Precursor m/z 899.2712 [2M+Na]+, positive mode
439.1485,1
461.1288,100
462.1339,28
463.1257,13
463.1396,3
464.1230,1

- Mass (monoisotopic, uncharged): 438.1395
- Best-fit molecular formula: C19H26N4O4S2
- RDBE: 9
- Which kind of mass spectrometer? Bruker timsTOF Pro 2
- Which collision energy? 40 eV
- CCS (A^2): 282.2
